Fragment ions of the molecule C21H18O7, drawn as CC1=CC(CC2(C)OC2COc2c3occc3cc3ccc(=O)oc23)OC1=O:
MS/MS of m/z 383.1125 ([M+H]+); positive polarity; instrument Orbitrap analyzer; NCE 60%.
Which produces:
69.033/169 = C4H5O+ | 79.054/330 = C6H7+ | 91.054/521 = C7H7+ | 95.049/136 = C6H7O+ | 105.070/184 = C8H9+ | 107.085/268 = C8H11+ | 109.065/206 = C7H9O+ | 115.054/218 | 117.070/339 = C9H9+ | 121.065/169 = C8H9O+ | 129.033/145 | 131.049/231 = C9H7O+ | 135.080/999 = C9H11O+ | 145.065/163 = C10H9O+ | 147.044/524 = C9H7O2+ | 157.028/384 = C10H5O2+ | 173.023/202 = C10H5O3+ | 175.039/181 = C10H7O3+ | 185.023/220 = C11H5O3+ | 203.034/504 = C11H7O4+
